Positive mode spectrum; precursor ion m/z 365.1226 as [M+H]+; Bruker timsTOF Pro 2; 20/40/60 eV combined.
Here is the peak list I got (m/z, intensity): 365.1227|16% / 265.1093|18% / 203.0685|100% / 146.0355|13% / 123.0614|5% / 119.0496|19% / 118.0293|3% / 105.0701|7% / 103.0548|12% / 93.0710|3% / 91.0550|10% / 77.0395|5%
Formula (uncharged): C17H15F3N4O2
Best-matching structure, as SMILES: O=C(NCc1ccc(COCC(F)(F)F)cc1)c1ccc2[nH]nnc2c1
